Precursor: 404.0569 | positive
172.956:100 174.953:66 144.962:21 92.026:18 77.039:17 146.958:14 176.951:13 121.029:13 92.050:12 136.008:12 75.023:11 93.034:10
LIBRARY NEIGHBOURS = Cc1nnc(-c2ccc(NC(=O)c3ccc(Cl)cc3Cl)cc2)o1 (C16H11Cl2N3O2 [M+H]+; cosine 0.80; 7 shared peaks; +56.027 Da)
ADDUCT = [M+H]+
NEUTRAL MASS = 403.0490
CANDIDATE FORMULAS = C11H15ClN9O2PS (+0.2 ppm), C19H15Cl2N3O3 (+1.4 ppm), C14H11ClN9O2P (+8.5 ppm); 219 CHNOPSFCl formulas within 10 ppm
FORMULA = C19H15Cl2N3O3
FRAGMENTS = 144.962 C6H3Cl2+, 121.029 C7H5O2+, 93.034 C6H5O+, 92.050 C6H6N+, 77.039 C6H5+, 75.023 C6H3+
DIAGNOSTIC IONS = 77.039 = phenyl
GROUPS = amide; benzene ring; aryl chloride
SMILES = O=C(NC1CC1)c1cccc(OCc2nnc(-c3ccc(Cl)cc3Cl)o2)c1
NAME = N-cyclopropyl-3-{[5-(2,4-dichlorophenyl)-1,3,4-oxadiazol-2-yl]methoxy}benzamide
INSTRUMENT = Bruker timsTOF Pro 2
COLLISION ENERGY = 60 eV
CCS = 193.1
